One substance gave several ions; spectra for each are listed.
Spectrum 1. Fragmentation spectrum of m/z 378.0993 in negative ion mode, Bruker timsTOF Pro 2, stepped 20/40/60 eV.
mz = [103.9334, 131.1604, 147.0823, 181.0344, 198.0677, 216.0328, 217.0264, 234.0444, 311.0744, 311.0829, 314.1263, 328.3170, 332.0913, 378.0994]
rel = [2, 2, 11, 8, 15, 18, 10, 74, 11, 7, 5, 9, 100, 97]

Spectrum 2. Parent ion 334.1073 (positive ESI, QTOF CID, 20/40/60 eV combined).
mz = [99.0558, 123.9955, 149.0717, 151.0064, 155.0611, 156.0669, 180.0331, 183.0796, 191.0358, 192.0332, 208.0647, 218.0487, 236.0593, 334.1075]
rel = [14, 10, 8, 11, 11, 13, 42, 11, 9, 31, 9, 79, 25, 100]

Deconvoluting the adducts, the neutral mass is 333.1011 from 378.0993 as [M+HCOO]-; 333.1000 from 334.1073 as [M+H]+.
{"formula": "C15H16ClN5O2", "fragments": "from the [M+HCOO]- precursor, 332.0913 C15H15ClN5O2-, 234.0444 C11H9ClN3O-, 216.0328 C11H7ClN3-, 198.0677 C11H8N3O-", "smiles": "Cc1nc(N2CC(O)C(Oc3cnn(C)c3)C2)c(Cl)cc1C#N"}
